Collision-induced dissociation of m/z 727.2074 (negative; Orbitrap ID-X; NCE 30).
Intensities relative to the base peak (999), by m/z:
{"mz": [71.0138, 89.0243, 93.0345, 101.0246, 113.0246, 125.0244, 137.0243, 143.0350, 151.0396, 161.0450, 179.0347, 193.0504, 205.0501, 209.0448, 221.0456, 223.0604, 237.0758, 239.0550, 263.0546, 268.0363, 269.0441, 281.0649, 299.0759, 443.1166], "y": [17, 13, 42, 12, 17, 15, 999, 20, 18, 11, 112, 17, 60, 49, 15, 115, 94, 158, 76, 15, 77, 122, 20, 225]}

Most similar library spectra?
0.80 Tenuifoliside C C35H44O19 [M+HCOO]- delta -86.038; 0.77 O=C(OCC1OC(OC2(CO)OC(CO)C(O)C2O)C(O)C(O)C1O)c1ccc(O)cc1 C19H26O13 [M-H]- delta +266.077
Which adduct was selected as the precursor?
[M+HCOO]-
Formula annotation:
C31H38O17
Which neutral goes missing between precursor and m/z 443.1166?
C13H16O7
Which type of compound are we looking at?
Phenylpropanoids and polyketides > Cinnamic acids and derivatives > Hydroxycinnamic acids and derivatives
Q: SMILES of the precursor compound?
COc1cc(C=CC(=O)OC2C(O)C(CO)OC2(CO)OC2OC(COC(=O)c3ccc(O)cc3)C(O)C(O)C2O)cc(OC)c1OC
Name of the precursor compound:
Tenuifoliside A
In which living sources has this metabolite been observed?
Polygala tenuifolia, Polygala sibirica
